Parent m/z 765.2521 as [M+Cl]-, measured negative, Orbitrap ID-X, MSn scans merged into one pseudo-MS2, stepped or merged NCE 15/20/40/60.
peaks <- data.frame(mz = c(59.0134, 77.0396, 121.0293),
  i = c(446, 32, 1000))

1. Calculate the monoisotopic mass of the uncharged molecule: 730.2837
2. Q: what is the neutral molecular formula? C37H46O15
3. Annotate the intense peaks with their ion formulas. 121.0293 C7H5O2-, 77.0396 C6H5-, 59.0134 C2H3O2-
4. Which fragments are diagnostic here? 59.0134 = acetate or sugar cross-ring ion
5. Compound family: Organic acids and derivatives > Carboxylic acids and derivatives
6. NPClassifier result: Terpenoids > Diterpenoids
7. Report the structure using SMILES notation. O(C(C)=O)C1C(C)CC2(OC(C)=O)C1C(OC(C)=O)C(=C)C(OC(C)=O)C(OC(=O)c1ccccc1)C(OC(C)=O)C(C)(C)C1OC2(O)C(C)C1=O
8. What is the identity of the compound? Kansuinin A
9. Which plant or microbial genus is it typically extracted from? Euphorbia
